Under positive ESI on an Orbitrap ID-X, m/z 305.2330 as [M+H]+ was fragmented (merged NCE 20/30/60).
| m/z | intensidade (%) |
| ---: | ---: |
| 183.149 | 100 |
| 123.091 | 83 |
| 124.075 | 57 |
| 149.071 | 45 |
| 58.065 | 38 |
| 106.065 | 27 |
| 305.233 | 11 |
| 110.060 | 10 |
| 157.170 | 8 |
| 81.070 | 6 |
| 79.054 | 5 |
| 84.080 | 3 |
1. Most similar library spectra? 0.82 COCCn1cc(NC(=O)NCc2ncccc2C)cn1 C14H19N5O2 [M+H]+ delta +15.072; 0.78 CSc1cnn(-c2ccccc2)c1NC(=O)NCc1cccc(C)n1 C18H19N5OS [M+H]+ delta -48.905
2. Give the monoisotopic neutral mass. 304.2263
3. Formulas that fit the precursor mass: C17H36S2 (-0.4 ppm), C17H28N4O (-1.9 ppm), C16H32O5 (+2.5 ppm); 4 CHNOPSFCl formulas within 5 ppm
4. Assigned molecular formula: C17H28N4O
5. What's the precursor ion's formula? C17H29N4O+
6. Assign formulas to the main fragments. 183.149 C10H19N2O+; 149.071 C8H9N2O+; 124.075 C7H10NO+; 123.091 C7H11N2+; 58.065 C3H8N+
7. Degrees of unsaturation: 6
8. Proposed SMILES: Cc1cccnc1CNC(=O)NC1CC(C)(C)NC(C)(C)C1
9. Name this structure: 3-[(3-methylpyridin-2-yl)methyl]-1-(2,2,6,6-tetramethylpiperidin-4-yl)urea
